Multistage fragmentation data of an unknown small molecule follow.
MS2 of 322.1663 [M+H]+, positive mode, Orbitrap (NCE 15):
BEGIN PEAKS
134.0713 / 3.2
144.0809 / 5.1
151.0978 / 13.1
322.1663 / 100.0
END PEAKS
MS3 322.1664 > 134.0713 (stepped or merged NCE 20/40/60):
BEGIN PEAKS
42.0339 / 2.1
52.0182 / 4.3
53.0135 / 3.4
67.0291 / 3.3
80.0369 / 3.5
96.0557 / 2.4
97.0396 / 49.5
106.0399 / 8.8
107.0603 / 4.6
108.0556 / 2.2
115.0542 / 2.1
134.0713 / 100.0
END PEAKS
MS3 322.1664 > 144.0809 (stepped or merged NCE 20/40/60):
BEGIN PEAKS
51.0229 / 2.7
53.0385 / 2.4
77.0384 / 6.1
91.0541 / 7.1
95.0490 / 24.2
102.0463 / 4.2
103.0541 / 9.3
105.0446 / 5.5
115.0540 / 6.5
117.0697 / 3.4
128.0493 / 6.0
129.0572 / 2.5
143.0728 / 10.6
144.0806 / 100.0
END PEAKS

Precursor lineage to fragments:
C18H20N5O+ -(C11H12N2O)-> C7H8N3+
C18H20N5O+ -(C8H10N4O)-> C10H10N+
Empirical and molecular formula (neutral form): C18H19N5O. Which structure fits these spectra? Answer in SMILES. c1(NC2CN(C(=O)Cc3cn(C)c4ccccc34)C2)ncccn1.
